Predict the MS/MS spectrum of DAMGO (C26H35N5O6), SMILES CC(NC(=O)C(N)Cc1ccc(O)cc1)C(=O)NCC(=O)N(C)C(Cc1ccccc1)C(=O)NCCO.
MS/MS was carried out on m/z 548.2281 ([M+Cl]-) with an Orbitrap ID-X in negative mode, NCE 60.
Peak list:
dominant, 30-100%: 502.224 158.093 [C6H12N3O2-] | intermediate, 5-30%: 458.235 215.115 127.051 [C5H7N2O2-] 125.036 [C5H5N2O2-] 119.050 [C8H7O-] 101.072 [C4H9N2O-] 99.056 [C4H7N2O-] 87.056 [C3H7N2O-] 74.025 73.041 [C2H5N2O-]
